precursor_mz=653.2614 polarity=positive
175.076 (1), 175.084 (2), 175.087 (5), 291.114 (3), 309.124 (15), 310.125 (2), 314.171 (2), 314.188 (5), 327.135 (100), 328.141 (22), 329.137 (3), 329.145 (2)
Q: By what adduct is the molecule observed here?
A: [2M+H]+
Q: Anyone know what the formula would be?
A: C18H18N2O4
Q: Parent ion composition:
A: C36H37N4O8+
Q: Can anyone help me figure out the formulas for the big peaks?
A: 327.135 C18H19N2O4+; 309.124 C18H17N2O3+; 291.114 C18H15N2O2+; 175.087 C10H11N2O+
Q: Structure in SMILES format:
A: O=C(O)C1CC=CCC1C(=O)Nc1ccc2oc(C3CC3)nc2c1
Q: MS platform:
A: Bruker timsTOF Pro 2
Q: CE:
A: 40 eV
Q: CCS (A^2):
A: 245.5
